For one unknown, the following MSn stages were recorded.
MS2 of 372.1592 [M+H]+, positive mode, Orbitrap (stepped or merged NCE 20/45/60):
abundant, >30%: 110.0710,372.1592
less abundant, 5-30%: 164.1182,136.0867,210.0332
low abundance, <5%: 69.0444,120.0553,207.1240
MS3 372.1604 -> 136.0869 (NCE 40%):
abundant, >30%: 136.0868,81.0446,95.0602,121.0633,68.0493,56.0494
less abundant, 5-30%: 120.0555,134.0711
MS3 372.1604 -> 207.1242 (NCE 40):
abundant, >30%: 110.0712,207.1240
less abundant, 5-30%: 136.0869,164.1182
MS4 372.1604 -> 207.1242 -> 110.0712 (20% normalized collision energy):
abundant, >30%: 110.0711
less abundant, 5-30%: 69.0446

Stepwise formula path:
C17H22N7OS+ -(C10H12N4OS)-> C7H10N3+
C17H22N7OS+ -(C7H7N3S)-> C10H15N4O+ -(C5H7NO)-> C5H8N3+
Formula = C17H21N7OS
Smiles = Cn1cc(-c2nc(C(=O)NC3CCN(c4nccn4C)CC3)cs2)cn1
